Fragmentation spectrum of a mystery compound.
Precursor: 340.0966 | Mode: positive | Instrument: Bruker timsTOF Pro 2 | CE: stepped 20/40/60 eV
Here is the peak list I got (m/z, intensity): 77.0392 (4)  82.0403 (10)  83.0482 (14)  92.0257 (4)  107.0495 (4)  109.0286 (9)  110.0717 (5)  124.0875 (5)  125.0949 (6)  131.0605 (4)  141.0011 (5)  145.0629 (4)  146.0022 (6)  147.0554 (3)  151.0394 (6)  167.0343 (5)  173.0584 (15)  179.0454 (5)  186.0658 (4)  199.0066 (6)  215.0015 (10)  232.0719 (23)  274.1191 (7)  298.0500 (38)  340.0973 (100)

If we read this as [M+H]+, the neutral should be 340.0966 - 1.0073 = 339.0893 Da.
Even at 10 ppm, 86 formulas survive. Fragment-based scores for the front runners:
C12H11F2N7O3 +0.5 ppm, 97%
C13H15FN5O3P -1.0 ppm, 97%
C14H17N3O5S +1.3 ppm, 100%
C12H22NO6PS -3.6 ppm, 98%
Most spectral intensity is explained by C14H17N3O5S; it sits at +1.3 ppm with RDBE 8.
Interpretation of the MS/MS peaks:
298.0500 C11H12N3O5S+, loss of propene (C3H6)
215.0015 C8H7O5S+, loss of C6H11N3
199.0066 C8H7O4S+, loss of C6H11N3O
151.0394 C8H7O3+, loss of C6H11N3O2S
146.0022 C3H4N3O2S+, loss of C11H14O3
141.0011 C6H5O2S+, loss of C8H13N3O3
124.0875 C6H10N3+, loss of C8H8O5S
110.0717 C5H8N3+, loss of C9H10O5S
82.0403 C3H4N3+, loss of C11H14O5S
Which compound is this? 2-(4-{[1-(propan-2-yl)-1H-pyrazol-3-yl]sulfamoyl}phenoxy)acetic acid, C14H17N3O5S, SMILES O=S(=O)(Nc1ccn(C(C)C)n1)c1ccc(OCC(=O)O)cc1.
